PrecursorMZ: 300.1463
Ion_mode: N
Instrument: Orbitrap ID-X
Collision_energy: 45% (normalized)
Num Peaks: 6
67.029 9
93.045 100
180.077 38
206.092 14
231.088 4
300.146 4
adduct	[M-H]-
neutral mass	301.1539
formula	C15H19N5O2
smiles	N1(c2nc(=O)cc(COC)[nH]2)CCN(c2ccccn2)CC1
